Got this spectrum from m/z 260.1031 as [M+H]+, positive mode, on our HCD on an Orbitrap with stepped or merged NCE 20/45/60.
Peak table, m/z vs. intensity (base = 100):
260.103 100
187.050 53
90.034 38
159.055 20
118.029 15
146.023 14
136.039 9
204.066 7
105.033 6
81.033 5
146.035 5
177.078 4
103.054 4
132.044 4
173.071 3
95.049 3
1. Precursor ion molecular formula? C13H14N3O3+
2. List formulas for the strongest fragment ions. 187.050 C10H7N2O2+, 159.055 C9H7N2O+, 90.034 C6H4N+
3. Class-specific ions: 105.033 = benzoyl
4. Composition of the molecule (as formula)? C13H13N3O3
5. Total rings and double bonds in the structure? 9
6. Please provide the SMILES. Cc1nnc(-c2cccc(C(=O)N3CC(O)C3)c2)o1
